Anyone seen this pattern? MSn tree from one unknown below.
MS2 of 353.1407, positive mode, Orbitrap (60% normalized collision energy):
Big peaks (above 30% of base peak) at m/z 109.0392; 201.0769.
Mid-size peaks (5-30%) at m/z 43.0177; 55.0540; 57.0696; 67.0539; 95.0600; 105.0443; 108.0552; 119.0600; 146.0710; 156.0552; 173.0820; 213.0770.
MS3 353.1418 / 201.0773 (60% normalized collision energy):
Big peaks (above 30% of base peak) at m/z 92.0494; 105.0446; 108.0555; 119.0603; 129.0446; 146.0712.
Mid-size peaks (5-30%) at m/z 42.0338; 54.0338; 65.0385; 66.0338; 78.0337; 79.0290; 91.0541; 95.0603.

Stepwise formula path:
C16H19F2N4O3+, minus C6H10F2O2 gives C10H9N4O+
- Which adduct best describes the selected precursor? [M+H]+
- Give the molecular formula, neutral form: C16H18F2N4O3
- Elucidated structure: C1CC(n2ncc(C(=O)Nc3ccc(OC(F)F)nc3)c2C)CCO1
